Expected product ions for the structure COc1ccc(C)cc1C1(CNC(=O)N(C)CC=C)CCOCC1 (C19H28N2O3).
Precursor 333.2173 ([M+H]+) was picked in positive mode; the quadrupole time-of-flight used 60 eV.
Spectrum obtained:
strong (>30%): 70.065 [C4H8N+] 77.039 [C6H5+] 91.055 [C7H7+] 98.060 [C5H8NO+] 105.071 [C8H9+] 128.063 [C10H8+] 129.070 [C10H9+] 143.086 [C11H11+] 145.066 [C10H9O+] 158.073 [C11H10O+] 159.080 [C11H11O+] 171.081 [C12H11O+]
medium (5-30%): 72.081 [C4H10N+] 79.054 [C6H7+] 115.054 [C9H7+] 160.088 [C11H12O+]
